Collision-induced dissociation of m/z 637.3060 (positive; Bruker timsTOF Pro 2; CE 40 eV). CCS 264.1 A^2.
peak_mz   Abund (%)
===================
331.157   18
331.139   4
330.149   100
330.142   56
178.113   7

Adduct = [2M+Na]+
Precursor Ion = C34H44F2N2NaO6+
Formula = C17H22FNO3
Smiles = O=C(O)C(c1ccc(F)cc1)N1CCC2(O)CCCCC2C1
